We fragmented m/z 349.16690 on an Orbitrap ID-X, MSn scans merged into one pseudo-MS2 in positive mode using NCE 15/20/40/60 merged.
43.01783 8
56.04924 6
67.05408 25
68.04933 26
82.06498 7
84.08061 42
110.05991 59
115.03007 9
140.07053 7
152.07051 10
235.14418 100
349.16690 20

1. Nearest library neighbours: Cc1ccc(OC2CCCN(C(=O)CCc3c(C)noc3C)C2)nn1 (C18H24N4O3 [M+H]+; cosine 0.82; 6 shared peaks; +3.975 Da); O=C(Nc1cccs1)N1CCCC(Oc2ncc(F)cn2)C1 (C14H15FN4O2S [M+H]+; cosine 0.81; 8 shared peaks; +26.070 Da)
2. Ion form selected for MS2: [M+H]+
3. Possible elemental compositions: C14H26Cl2N6 (+0.1 ppm), C13H26F2O8 (+0.1 ppm), C17H21FN4O3 (-0.4 ppm), C9H23ClF2N8O2 (-1.2 ppm), C11H22FN8O2P (+2.5 ppm); 30 CHNOPSFCl formulas within 5 ppm
4. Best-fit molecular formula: C17H21FN4O3
5. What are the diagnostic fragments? 84.08061 = tetrahydropyridinium (piperidine type)
6. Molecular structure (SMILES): Cc1noc(C)c1CCC(=O)N1CCC(Oc2ncc(F)cn2)CC1
